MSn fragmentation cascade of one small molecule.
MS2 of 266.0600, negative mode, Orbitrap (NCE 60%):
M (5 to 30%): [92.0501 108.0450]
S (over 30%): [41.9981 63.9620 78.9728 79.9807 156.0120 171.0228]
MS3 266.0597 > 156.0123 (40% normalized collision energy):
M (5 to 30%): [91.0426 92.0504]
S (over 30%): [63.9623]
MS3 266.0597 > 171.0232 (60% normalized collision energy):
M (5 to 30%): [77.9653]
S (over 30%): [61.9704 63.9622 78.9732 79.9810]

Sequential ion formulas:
C11H12N3O3S- -(C5H6N2O)-> C6H6NO2S-
C11H12N3O3S- -(C5H5NO)-> C6H7N2O2S-
adduct: [M-H]-
formula: C11H13N3O3S
name: sulfisoxazole
smiles: Cc1noc(NS(=O)(=O)c2ccc(N)cc2)c1C
